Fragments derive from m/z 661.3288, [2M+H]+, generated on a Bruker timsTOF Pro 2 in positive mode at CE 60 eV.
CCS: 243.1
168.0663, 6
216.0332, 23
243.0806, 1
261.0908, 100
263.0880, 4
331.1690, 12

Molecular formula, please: C15H26N2O4S
What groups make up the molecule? amide, sulfonamide, furan
Output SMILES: CCN(C(=O)c1cc(S(=O)(=O)N(C)C)c(C)o1)C(C)C(C)C
